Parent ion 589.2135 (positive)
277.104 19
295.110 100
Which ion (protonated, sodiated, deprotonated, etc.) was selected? [2M+H]+. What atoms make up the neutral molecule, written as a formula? C14H18N2O3S. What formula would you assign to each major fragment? 295.110 C14H19N2O3S+. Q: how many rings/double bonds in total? 7. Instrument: Bruker timsTOF Pro 2. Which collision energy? 20 eV. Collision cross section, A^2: 234.8.
